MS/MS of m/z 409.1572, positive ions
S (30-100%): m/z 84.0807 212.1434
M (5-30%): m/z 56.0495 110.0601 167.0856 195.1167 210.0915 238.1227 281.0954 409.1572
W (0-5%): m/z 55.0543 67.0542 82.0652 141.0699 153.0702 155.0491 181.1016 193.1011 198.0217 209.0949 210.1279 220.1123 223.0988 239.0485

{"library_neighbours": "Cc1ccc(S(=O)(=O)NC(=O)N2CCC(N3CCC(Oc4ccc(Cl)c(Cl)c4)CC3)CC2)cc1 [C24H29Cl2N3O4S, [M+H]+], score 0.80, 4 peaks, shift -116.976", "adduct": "[M+H]+", "candidate_formulas": "C23H24N2O3S (-2.1 ppm), C12H29FN4O6S2 (-3.3 ppm), C15H22F6N2O4 (+3.8 ppm), C11H21F5N8OS (+4.9 ppm); 86 CHNOPSFCl formulas within 5 ppm", "formula": "C23H24N2O3S", "fragments": "281.0954 C13H17N2O3S+, 238.1227 C16H16NO+, 212.1434 C15H18N+, 210.0915 C14H12NO+, 195.1167 C15H15+, 167.0856 C13H11+, 84.0807 C5H10N+, 56.0495 C3H6N+", "diagnostic_ions": "84.0807 = tetrahydropyridinium (piperidine type)", "smiles": "CS(=O)(=O)c1cccc(NC(=O)N2CCC(c3cccc4ccccc34)CC2)c1", "instrument": "Orbitrap ID-X", "collision_energy": "30% (normalized)"}
